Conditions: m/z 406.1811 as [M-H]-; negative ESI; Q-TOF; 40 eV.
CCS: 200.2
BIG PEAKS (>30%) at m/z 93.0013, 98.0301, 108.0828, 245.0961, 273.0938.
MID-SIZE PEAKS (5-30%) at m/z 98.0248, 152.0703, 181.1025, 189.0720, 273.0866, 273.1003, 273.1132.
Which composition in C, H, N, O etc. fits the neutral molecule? C20H29N3O4S. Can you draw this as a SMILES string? CCc1ccccc1N1CC(C(=O)NC2CCN(S(=O)(=O)CC)CC2)CC1=O.
